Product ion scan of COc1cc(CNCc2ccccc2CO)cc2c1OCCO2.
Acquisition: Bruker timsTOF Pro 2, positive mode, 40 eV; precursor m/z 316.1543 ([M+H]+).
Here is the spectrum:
intense: m/z 179.0708
moderate: m/z 151.0759; 153.0550; 77.0387
faint: m/z 161.0606; 120.0208; 91.0545; 136.0518
